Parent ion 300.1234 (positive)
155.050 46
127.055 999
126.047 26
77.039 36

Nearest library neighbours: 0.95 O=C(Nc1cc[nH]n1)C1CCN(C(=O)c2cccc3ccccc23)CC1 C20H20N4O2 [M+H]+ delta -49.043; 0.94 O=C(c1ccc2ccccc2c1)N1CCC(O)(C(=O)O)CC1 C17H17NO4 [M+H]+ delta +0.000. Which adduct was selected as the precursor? [M+H]+. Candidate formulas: C17H17NO4 (+1.2 ppm), C11H23Cl2N3O2 (-2.0 ppm), C18H18FNS (+5.8 ppm); 33 CHNOPSFCl formulas within 10 ppm. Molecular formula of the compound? C17H17NO4. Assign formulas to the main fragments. 155.050 C11H7O+; 127.055 C10H7+; 77.039 C6H5+. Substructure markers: 77.039 = phenyl. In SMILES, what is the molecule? O=C(O)CC1CN(C(=O)c2ccc3ccccc3c2)CCO1. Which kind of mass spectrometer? Bruker timsTOF Pro 2. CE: 60 eV. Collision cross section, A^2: 167.5.
